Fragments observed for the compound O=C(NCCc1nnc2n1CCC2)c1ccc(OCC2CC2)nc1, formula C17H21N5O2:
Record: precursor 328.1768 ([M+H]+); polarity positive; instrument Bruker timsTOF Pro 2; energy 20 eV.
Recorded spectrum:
mz: 328.177 274.130 136.088 190.134 176.071 310.166 153.114 122.024
abundance: 100.0 49.6 41.4 9.2 6.3 5.7 4.1 2.2
